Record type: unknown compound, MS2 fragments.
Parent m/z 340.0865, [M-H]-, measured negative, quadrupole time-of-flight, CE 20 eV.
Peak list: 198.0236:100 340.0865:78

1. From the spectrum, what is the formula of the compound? C15H19NO6S
2. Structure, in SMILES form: O=C(O)C1(CNS(=O)(=O)c2ccc3c(c2)CCO3)CCOCC1
3. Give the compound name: 4-[(2,3-dihydro-1-benzofuran-5-sulfonamido)methyl]oxane-4-carboxylic acid
